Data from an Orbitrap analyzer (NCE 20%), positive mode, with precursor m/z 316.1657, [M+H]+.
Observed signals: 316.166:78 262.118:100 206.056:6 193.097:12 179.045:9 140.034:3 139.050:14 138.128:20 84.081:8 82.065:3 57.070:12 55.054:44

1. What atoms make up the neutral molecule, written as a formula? C17H21N3O3
2. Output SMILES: CC(C)(C)c1cc(NC(=O)c2ccnc(OCC3CC3)c2)on1
3. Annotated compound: N-(3-tert-butyl-1,2-oxazol-5-yl)-2-(cyclopropylmethoxy)pyridine-4-carboxamide
